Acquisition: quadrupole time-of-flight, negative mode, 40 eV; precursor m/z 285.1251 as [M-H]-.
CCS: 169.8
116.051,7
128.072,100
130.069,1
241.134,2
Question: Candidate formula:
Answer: C16H18N2O3
Question: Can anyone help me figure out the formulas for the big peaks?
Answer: 128.072 C6H10NO2-; 116.051 C8H6N-
Question: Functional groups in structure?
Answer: carboxylic acid; amide; benzene ring; indole; piperidine
Question: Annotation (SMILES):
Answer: N1(C(=O)Cn2ccc3ccccc32)CCCC(C(=O)O)C1
Question: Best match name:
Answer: 1-[2-(1H-indol-1-yl)acetyl]piperidine-3-carboxylic acid
